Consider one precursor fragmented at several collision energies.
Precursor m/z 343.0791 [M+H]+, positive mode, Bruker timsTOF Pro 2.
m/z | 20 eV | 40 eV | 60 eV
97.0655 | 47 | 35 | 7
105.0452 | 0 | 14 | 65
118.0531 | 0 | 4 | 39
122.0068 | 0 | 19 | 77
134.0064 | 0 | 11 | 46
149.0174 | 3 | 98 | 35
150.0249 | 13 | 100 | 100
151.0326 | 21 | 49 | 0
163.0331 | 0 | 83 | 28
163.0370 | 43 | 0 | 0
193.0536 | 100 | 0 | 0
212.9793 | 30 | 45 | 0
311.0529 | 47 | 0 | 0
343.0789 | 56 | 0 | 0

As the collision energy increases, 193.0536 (C7H13O4S+) gives way to 150.0249 (C7H6N2S+) as the dominant ion.
{"fragments": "311.0529 C13H15N2O3S2+, 212.9793 C7H5N2O2S2+, 193.0536 C7H13O4S+, 151.0326 C7H7N2S+, 150.0249 C7H6N2S+, 149.0174 C7H5N2S+, 134.0064 C7H4NS+, 97.0655 C6H9O+", "formula": "C14H18N2O4S2", "smiles": "COC(CS(=O)(=O)Nc1nsc2ccccc12)C1CCOC1"}
